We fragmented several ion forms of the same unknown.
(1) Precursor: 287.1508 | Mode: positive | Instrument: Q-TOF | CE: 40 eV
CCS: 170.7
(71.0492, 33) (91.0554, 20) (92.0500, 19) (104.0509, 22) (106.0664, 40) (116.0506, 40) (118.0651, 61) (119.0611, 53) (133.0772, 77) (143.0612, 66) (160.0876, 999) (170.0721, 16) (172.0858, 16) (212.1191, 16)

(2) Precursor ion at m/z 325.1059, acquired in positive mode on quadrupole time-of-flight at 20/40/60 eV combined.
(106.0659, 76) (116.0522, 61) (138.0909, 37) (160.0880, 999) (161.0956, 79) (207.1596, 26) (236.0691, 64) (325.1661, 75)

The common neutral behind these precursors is 286.1435 from 287.1508 as [M+H]+; 286.1427 from 325.1059 as [M+K]+.
- What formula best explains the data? C15H18N4O2
- Which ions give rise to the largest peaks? from the [M+K]+ precursor, 160.0880 C9H10N3+
- Inferred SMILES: CCCC(=O)NCC(=O)Nc1ccn(-c2ccccc2)n1
